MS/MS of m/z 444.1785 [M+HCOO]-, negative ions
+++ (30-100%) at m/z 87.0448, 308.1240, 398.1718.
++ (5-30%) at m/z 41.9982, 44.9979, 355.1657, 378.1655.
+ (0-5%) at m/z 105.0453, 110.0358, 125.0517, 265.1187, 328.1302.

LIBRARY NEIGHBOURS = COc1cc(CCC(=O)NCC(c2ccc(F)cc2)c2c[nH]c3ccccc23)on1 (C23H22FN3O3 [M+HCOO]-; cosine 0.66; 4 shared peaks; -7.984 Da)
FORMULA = C18H26FN3O6
FRAGMENTS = 398.1718 C18H25FN3O6-, 378.1655 C18H24N3O6-, 355.1657 C17H24FN2O5-, 308.1240 C14H18N3O5-, 87.0448 C4H7O2-, 44.9979 CHO2-, 41.9982 CNO-
CLASS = Nucleosides, nucleotides, and analogues > Pyrimidine nucleosides > Pyrimidine 2-deoxyribonucleosides
SMILES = CC(C)C(=O)OCC1OC(n2ccc(N)nc2=O)C(C)(F)C1OC(=O)C(C)C
NAME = Mericitabine
INSTRUMENT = Orbitrap ID-X
COLLISION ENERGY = merged NCE 15/20/60
